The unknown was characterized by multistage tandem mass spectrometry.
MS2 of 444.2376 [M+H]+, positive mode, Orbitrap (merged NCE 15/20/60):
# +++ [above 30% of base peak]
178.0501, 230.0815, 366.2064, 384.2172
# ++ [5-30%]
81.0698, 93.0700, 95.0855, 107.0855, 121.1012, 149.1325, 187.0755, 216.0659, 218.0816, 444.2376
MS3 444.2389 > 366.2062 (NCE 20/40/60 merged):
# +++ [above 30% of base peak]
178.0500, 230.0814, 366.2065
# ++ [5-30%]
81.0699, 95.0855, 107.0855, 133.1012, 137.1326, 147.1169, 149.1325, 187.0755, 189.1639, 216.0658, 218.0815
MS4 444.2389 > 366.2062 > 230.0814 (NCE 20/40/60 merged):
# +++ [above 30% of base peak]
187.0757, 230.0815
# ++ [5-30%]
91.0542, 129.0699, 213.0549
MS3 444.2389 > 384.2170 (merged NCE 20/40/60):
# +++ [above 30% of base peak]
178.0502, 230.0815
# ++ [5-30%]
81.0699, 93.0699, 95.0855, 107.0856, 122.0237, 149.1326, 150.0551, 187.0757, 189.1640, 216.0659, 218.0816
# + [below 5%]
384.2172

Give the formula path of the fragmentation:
C25H34NO6+ -(C2H6O3)-> C23H28NO3+ -(C10H16)-> C13H12NO3+
C25H34NO6+ -(C2H4O2)-> C23H30NO4+
formula: C25H33NO6
class: Organoheterocyclic compounds > Isoindoles and derivatives > Isoindoles
smiles: CC(=O)OC1C(O)CC2(C)C(CCC(C)C23Cc2c(O)cc4c(c2O3)CNC4=O)C1(C)C
name: Chartarlactam K
